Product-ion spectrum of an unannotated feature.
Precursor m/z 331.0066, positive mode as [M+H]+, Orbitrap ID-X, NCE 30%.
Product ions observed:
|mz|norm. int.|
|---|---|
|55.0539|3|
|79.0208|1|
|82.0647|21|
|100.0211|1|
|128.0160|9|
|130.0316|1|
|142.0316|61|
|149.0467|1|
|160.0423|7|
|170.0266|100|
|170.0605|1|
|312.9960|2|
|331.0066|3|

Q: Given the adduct [M+H]+, what is the neutral mass? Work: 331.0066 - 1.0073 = 329.9993 Da.
Only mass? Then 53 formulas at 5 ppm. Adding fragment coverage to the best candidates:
C8H11FN2O7S2 +0.5 ppm, 100%
C12H12ClN2O3PS -0.5 ppm, 100%
C13H12Cl2N2O2S -1.0 ppm, 100%
C11H8ClFN4O3S +1.1 ppm, 100%
C10H10Cl2F2N2O4 +2.3 ppm, 100%
The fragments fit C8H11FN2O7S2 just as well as C13H12Cl2N2O2S, but the true formula is C13H12Cl2N2O2S (-1.0 ppm, RDBE 8).
Working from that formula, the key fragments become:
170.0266 C7H8NO2S+, loss of C6H5Cl2N
142.0316 C6H8NOS+, loss of C7H5Cl2NO
128.0160 C5H6NOS+, loss of C8H7Cl2NO
The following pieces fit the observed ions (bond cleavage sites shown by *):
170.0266 *C(=O)CSc1nc(C)c(C)o1
142.0316 *CSc1nc(C)c(C)o1
128.0160 *Sc1nc(C)c(C)o1
Answer: C13H12Cl2N2O2S, c1cc(NC(=O)CSc2nc(C)c(C)o2)c(Cl)cc1Cl
